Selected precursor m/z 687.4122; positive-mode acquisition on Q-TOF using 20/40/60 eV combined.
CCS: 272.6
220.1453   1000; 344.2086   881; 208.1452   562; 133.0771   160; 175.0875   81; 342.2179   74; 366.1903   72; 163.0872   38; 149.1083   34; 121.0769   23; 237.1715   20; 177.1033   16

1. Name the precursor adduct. [2M+H]+
2. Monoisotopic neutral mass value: 343.2008
3. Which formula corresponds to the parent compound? C18H25N5O2
4. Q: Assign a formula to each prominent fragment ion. 344.2086 C18H26N5O2+, 220.1453 C12H18N3O+, 208.1452 C11H18N3O+, 175.0875 C10H11N2O+, 163.0872 C9H11N2O+, 149.1083 C9H13N2+, 133.0771 C8H9N2+
5. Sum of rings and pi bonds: 9
6. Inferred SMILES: CCN1C(=O)CCC(CNC(=O)c2[nH]ccc2C)C1c1cnn(C)c1
